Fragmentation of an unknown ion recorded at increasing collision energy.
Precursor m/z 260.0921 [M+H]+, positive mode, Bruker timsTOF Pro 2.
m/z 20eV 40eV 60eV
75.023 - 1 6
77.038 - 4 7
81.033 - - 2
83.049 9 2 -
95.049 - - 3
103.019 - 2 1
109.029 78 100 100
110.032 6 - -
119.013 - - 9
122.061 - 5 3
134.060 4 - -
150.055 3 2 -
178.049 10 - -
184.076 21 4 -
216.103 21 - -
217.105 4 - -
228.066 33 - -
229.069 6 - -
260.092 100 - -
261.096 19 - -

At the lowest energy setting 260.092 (C14H14NO4+) is the base peak; at the highest, 109.029 (C6H5O2+) is.
1. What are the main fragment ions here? 228.066 C13H10NO3+; 216.103 C13H14NO2+; 184.076 C12H10NO+; 109.029 C6H5O2+
2. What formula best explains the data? C14H13NO4
3. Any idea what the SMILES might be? COC(=O)c1ccc(NC(=O)c2ccc(C)o2)cc1
